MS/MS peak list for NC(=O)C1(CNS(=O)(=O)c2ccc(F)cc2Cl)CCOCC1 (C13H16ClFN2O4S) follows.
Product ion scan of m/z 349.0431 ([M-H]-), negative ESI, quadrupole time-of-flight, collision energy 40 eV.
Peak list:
mass/charge | rel_int | annotation
---: | ---: | ---:
77.966 | 47 | NO2S-
98.061 | 212 | C5H8NO-
108.045 | 65 | C6H6NO-
110.061 | 139 | C6H8NO-
126.056 | 324 | C6H8NO2-
128.072 | 988 | C6H10NO2-
128.992 | 62 | C6H3ClF-
144.002 | 53 | 
158.992 | 98 | C6H4FO2S-
171.987 | 111 | C6H3FNO2S-
174.003 | 51 | C6H5FNO2S-
192.953 | 108 | C6H3ClFO2S-
207.964 | 999 | C6H4ClFNO2S-
236.991 | 76 | 
270.060 | 112 | C12H13FNO3S-
349.042 | 110 | C13H15ClFN2O4S-
CCS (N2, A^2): 171.9
